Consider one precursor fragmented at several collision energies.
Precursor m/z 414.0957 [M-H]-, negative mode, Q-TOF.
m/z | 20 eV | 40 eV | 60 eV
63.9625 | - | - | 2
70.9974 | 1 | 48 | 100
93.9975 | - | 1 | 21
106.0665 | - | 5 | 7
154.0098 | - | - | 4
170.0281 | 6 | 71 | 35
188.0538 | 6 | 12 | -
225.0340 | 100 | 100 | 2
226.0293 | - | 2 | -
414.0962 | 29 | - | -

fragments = 225.0340 C9H9N2O3S-; 188.0538 C11H10NS-; 170.0281 C7H8NO2S-; 93.9975 CH4NO2S-
formula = C20H21N3O3S2
smiles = CNS(=O)(=O)c1ccc(CNC(=O)c2sc(Cc3ccccc3)nc2C)cc1
name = 2-benzyl-4-methyl-N-{[4-(methylsulfamoyl)phenyl]methyl}-1,3-thiazole-5-carboxamide
